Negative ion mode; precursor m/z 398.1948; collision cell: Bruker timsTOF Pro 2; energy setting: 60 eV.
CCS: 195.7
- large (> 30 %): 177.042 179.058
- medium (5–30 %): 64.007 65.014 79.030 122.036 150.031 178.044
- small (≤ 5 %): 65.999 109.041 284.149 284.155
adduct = [M-H]-
fragments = 179.058 C7H7N4O2-; 177.042 C7H5N4O2-; 150.031 C6H4N3O2-; 122.036 C5H4N3O-; 109.041 C5H5N2O-
formula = C19H25N7O3
rdbe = 11
smiles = O=C1CC(CNc2c(C#N)c(=O)n(C)c(=O)n2C)C(c2c(C)nn(C)c2C)N1C
